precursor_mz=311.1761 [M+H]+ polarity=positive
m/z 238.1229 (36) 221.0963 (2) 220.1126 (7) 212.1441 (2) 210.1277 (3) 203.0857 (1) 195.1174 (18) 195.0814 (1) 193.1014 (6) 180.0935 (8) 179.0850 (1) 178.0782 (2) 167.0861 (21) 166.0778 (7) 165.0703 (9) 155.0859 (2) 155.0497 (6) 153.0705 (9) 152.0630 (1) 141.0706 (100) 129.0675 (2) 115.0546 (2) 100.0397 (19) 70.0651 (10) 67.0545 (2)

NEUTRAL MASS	310.1681
CANDIDATE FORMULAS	C10H24FN6O2P (+1.9 ppm), C19H22N2O2 (+2.2 ppm), C9H23FN8OS (-3.7 ppm); 25 CHNOPSFCl formulas within 10 ppm
FORMULA	C19H22N2O2
PRECURSOR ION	C19H23N2O2+
DIAGNOSTIC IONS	70.0651 = pyrrolinium (proline/pyrrolidine immonium)
SMILES	CNC(=O)CC(=O)N1CCCC1Cc1ccc2ccccc2c1
NAME	N-methyl-3-{2-[(naphthalen-2-yl)methyl]pyrrolidin-1-yl}-3-oxopropanamide
INSTRUMENT	Bruker timsTOF Pro 2
COLLISION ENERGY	40 eV
CCS	164.9
